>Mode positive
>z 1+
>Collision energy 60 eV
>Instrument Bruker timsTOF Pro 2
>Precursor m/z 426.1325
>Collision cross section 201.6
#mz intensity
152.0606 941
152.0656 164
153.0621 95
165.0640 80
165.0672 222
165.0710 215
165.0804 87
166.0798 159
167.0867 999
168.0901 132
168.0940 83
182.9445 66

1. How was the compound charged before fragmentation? [M+Na]+
2. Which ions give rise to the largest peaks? 167.0867 C13H11+; 166.0798 C13H10+; 165.0804 C9H11NO2+; 165.0710 C13H9+
3. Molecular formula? C24H21NO5
4. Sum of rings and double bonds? 15
5. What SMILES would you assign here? O=C(COC(=O)c1ccc2c(c1)OCCO2)NC(c1ccccc1)c1ccccc1
